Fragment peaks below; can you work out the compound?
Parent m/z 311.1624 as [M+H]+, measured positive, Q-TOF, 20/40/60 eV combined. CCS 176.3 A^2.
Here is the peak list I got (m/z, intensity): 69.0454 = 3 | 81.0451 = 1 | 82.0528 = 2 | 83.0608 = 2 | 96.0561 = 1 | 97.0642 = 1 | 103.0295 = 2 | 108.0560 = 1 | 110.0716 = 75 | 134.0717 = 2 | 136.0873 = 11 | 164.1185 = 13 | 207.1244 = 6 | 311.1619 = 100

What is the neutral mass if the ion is [M+H]+? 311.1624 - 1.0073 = 310.1551 Da.
Elemental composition C16H18N6O (+2.9 ppm, RDBE 11), picked from 32 formulas within 10 ppm.
Diagnostic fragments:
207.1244 C10H15N4O+, loss of C6H4N2
164.1185 C9H14N3+, loss of C7H5N3O
136.0873 C7H10N3+, loss of C9H9N3O
110.0716 C5H8N3+, loss of C11H11N3O
Suggested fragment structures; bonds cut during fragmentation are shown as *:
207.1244 *C(=O)NC1CCN(c2nccn2C)CC1
164.1185 *C1CCN(c2nccn2C)CC1
With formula C16H18N6O, the structure that explains the spectrum is Cn1ccnc1N1CCC(NC(=O)c2ccc(C#N)cn2)CC1.
